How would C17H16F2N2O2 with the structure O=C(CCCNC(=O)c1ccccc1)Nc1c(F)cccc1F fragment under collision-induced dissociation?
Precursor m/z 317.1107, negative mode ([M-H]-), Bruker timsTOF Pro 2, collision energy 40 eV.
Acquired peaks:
30-100%: 128.0318, 120.0453 | 5-30%: 160.0763, 133.0661, 150.0360, 176.0521 | 0-5%: 77.0393, 108.0245, 151.0312, 88.0185, 142.0662, 188.0726
